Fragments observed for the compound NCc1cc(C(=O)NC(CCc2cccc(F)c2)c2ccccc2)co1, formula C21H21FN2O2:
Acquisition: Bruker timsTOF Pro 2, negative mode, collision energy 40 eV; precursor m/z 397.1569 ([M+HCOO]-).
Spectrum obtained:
Ion at 92.0140, int. 3 C5H2NO-
Ion at 96.0446, int. 100 C5H6NO-
Ion at 104.0493, int. 11 C7H6N-
Ion at 109.0452, int. 35 C7H6F-
Ion at 129.0705, int. 3
Ion at 132.0425, int. 3
Ion at 156.0551, int. 6
Ion at 157.0531, int. 3 C10H7NO-
Ion at 184.0767, int. 3 C12H10NO-
Ion at 186.0928, int. 14 C12H12NO-
Ion at 199.0639, int. 3 C12H9NO2-
Ion at 200.0647, int. 3
Ion at 229.0964, int. 83 C13H13N2O2-
Ion at 230.0924, int. 4
Ion at 254.0977, int. 3 C19H12N-
Ion at 351.1536, int. 21 C21H20FN2O2-
CCS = 213.3
